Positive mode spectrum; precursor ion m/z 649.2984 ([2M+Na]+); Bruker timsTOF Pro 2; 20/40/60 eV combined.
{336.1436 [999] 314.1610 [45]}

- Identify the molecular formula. C16H19N5O2
